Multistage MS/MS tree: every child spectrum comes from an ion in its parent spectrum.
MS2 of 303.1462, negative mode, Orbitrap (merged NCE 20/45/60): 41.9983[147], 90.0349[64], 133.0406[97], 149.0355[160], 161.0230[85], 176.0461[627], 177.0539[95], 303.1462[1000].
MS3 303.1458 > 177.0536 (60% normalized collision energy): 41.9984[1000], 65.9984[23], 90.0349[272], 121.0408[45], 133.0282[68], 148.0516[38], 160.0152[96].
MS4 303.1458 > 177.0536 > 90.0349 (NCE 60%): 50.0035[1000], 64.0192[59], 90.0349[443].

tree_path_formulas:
C15H19N4O3- -(C7H12NO)-> C8H7N3O2- -(C2H3N2O2)-> C6H4N-
{"adduct": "[M-H]-", "formula": "C15H20N4O3", "smiles": "CC1CCN(C(=O)C(=O)N2CCc3c(nc[nH]c3=O)C2)CC1"}
